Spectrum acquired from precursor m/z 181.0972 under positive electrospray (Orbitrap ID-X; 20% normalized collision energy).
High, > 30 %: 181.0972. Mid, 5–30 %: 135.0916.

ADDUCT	[M+H]+
NEUTRAL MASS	180.0899
CANDIDATE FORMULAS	C9H12N2O2 (+0.3 ppm)
FORMULA	C9H12N2O2
NEUTRAL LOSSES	CH2O2 (formic acid (or H2O + CO)) to 135.0916
RDBE	5
GROUPS	carboxylic acid; pyrazole
SMILES	Cn1cc2c(n1)CCCC2C(=O)O
